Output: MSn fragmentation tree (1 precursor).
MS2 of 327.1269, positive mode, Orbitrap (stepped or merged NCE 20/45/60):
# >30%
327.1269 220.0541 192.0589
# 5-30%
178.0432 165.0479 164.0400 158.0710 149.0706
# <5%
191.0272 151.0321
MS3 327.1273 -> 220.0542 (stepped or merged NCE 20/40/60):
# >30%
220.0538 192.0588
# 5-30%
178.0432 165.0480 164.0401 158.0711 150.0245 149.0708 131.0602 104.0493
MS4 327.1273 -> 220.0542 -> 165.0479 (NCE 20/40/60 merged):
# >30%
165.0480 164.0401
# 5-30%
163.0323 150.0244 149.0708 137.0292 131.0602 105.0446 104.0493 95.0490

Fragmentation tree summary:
C17H19N4OS+ -(C7H9N)-> C10H10N3OS+ -(C2HNO)-> C8H9N2S+
adduct: [M+H]+
formula: C17H18N4OS
smiles: CN(C)c1ccnc2sc(C(=O)NCc3ccccc3)c(N)c12
name: 3-amino-N-benzyl-4-(dimethylamino)thieno[2,3-b]pyridine-2-carboxamide
